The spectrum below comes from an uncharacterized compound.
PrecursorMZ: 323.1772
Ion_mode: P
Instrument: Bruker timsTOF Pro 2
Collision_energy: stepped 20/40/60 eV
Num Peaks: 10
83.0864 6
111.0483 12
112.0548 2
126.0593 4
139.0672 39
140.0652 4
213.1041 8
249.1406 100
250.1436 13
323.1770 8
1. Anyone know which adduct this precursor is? [M+H]+
2. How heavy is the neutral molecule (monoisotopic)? 322.1693
3. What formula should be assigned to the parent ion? C17H24FN2O3+
4. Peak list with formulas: 249.1406 C14H18FN2O+; 139.0672 C7H8FN2+; 111.0483 C6H6FN+
5. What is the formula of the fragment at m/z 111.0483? C6H6FN+
6. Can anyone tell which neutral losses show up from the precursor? C3H6O2 (C3H6O2 (methyl acetate or propionic acid)) to 249.1406
7. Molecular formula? C17H23FN2O3
8. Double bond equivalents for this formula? 7
9. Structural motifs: ester; amide; aniline nitrogen; benzene ring; aryl fluoride
10. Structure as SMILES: CCOC(=O)CNc1ccc(F)c(NC(=O)C2CCCCC2)c1
